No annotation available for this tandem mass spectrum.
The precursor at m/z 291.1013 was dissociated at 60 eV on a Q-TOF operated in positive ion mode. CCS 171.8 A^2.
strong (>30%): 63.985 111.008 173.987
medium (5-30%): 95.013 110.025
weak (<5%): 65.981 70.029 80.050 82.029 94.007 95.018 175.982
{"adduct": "[M+H]+", "formula": "C11H18N2O5S", "smiles": "CC(C)(C)NS(=O)(=O)c1ccc(C(=O)NCCO)o1", "name": "5-(tert-butylsulfamoyl)-N-(2-hydroxyethyl)furan-2-carboxamide"}
